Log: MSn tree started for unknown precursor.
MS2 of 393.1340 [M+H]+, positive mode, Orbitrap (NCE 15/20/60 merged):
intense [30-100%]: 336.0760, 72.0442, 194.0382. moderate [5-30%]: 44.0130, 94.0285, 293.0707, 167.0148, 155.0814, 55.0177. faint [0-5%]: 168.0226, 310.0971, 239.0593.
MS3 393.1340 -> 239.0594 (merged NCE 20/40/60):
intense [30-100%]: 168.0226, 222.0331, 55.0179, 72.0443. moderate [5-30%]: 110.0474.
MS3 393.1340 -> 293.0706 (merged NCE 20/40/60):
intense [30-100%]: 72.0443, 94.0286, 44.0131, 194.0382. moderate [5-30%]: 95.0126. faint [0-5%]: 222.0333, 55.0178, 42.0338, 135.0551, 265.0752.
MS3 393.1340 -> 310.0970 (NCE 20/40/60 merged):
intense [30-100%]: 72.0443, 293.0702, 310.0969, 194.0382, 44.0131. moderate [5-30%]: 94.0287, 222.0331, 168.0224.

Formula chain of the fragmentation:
C16H21N6O4S+ -(C7H10N2O2)-> C9H11N4O2S+
C16H21N6O4S+ -(C4H8N2O)-> C12H13N4O3S+
C16H21N6O4S+ -(C4H5NO)-> C12H16N5O3S+
1. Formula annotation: C16H20N6O4S
2. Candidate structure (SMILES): CC(Sc1nnc(-c2ccco2)n1CCC(N)=O)C(=O)NC(=O)NC1CC1
